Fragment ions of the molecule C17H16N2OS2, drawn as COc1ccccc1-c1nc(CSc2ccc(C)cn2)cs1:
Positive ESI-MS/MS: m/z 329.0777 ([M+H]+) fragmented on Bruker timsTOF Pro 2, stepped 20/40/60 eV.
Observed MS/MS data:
204.0483:100 329.0785:49 134.0606:24 107.0497:14 70.9958:11 160.0760:2
CCS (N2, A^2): 172.2
